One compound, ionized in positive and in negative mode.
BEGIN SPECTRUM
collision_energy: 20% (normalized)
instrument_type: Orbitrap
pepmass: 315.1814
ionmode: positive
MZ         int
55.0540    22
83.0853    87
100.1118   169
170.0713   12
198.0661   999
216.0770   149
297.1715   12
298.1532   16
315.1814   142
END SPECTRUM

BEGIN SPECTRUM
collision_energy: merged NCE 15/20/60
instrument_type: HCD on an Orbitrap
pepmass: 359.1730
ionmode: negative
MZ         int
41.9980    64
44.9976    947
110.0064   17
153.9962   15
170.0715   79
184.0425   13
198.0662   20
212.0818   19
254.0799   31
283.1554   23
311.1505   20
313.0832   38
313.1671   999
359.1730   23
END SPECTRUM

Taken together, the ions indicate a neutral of 314.1741 from 315.1814 as [M+H]+, 314.1748 from 359.1730 as [M+HCOO]-.
{"formula": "C17H22N4O2", "fragments": "from the [M+H]+ precursor, 198.0661 C11H8N3O+, 100.1118 C6H14N+, 83.0853 C6H11+", "smiles": "CCC(C)C(CO)NC(=O)c1cccc(Nc2ncccn2)c1"}
